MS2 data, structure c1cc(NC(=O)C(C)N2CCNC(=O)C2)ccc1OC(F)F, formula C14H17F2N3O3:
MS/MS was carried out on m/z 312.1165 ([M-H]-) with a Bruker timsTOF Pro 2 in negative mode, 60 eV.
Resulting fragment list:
intense:
108.046
moderate:
107.038,118.030
faint:
90.036
Ion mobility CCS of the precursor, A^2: 168.3
